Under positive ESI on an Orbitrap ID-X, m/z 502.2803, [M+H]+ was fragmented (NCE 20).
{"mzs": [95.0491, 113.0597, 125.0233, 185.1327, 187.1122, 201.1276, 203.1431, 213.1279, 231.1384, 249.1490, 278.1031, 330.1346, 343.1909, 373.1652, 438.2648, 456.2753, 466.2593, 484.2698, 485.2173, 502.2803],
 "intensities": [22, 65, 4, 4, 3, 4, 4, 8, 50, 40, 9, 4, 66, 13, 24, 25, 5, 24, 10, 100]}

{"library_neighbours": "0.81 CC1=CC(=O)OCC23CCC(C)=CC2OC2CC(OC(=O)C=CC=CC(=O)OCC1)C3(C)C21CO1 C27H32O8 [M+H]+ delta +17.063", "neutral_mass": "501.2727", "formula": "C28H39NO7", "fragments": "484.2698 C28H38NO6+, 456.2753 C27H38NO5+, 438.2648 C27H36NO4+, 373.1652 C21H25O6+, 343.1909 C21H27O4+, 231.1384 C15H19O2+, 113.0597 C6H9O2+, 95.0491 C6H7O+", "class": "Organic acids and derivatives > Carboxylic acids and derivatives > Amino acids, peptides, and analogues", "np_class": "Terpenoids > Pseudoalkaloids", "smiles": "CC1CCC2C(C)(C)C(O)C(O)CC2(C)C12Cc1c(O)cc3c(c1O2)CN(C(C(=O)O)C(C)C)C3=O", "reported_from": "Stachybotrys chartarum"}
